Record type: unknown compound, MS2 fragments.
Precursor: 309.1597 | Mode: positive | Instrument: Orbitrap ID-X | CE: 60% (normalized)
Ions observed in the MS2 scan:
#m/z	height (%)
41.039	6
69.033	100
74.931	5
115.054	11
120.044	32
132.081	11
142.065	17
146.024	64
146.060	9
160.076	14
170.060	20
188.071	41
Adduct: [M+H]+
Neutral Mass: 308.1525
Precursor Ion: C19H21N2O2+
Fragments: 188.071 C11H10NO2+, 170.060 C11H8NO+, 146.024 C8H4NO2+, 120.044 C7H6NO+, 69.033 C4H5O+
Formula: C19H20N2O2
Rdbe: 11
Groups: amide; benzene ring
Smiles: Cc1ccc(NC(=O)c2ccccc2NC(=O)C2CC2)cc1C
Name: 2-[(cyclopropylcarbonyl)amino]-N-(3,4-dimethylphenyl)benzamide
